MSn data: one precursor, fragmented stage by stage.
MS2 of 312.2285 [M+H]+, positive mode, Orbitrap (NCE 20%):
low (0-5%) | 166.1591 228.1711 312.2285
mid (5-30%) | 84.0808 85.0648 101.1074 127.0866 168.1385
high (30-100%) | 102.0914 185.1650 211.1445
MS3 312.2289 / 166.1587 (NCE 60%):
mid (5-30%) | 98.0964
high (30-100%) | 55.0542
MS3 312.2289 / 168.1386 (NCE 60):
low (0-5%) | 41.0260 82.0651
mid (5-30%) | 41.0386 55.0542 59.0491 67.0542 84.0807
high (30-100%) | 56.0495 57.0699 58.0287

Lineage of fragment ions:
C16H30N3O3+, minus C6H12N2O2 gives C10H18NO+
1. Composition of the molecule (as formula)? C16H29N3O3
2. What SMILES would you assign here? CC(C)CC(=O)N1CCC(NC(=O)NC2CCOCC2)CC1
